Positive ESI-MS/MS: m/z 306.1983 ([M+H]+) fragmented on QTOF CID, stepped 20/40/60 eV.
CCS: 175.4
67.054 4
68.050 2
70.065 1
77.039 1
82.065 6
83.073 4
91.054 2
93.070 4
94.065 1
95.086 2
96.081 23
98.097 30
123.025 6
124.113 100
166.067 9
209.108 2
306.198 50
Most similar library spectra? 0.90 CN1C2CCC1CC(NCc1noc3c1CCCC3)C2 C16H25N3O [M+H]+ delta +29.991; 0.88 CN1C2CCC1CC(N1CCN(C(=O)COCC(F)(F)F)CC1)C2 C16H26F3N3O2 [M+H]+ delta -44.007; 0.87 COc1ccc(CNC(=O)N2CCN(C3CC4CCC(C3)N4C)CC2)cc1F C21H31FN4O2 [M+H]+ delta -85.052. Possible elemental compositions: C19H28ClN (0.0 ppm), C14H25F2N3O2 (-1.5 ppm), C17H24FN3O (+2.2 ppm), C7H22F3N9O (+3.5 ppm), C20H23N3 (+6.0 ppm); 13 CHNOPSFCl formulas within 10 ppm. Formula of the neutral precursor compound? C17H24FN3O. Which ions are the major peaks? 166.067 C9H9FNO+; 124.113 C8H14N+; 123.025 C7H4FO+; 98.097 C6H12N+; 96.081 C6H10N+; 93.070 C7H9+; 82.065 C5H8N+; 67.054 C5H7+. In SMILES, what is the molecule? CN1C2CCC1CC(NCCNC(=O)c1ccccc1F)C2. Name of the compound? 2-fluoro-N-[2-({8-methyl-8-azabicyclo[3.2.1]octan-3-yl}amino)ethyl]benzamide.
